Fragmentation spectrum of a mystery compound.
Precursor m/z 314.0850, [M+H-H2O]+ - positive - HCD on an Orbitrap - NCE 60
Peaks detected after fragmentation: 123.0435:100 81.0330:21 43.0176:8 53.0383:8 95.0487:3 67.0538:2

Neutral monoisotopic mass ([M+H-H2O]+): 314.0850 + 17.0033 = 331.0883 Da
31 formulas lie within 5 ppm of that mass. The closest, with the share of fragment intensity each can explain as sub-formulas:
C11H16F3NO7 +1.2 ppm, 100%
C17H17NO4S +1.4 ppm, 100%
C12H12F3N5O3 -2.8 ppm, 100%
Explained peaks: C17H17NO4S ties C11H16F3NO7. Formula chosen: C17H17NO4S (+1.4 ppm, RDBE 10).
How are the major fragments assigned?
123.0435 C7H7O2+, loss of C10H9NOS
81.0330 C5H5O+, loss of C12H11NO2S
53.0383 C4H5+, loss of C13H11NO3S
43.0176 C2H3O+, loss of C15H13NO2S
Observed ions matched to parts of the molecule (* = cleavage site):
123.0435 *C(=O)c1cc(C)oc1C
Final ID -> Cc1cc(C(=O)NCC(O)(c2ccsc2)c2ccco2)c(C)o1 | C17H17NO4S
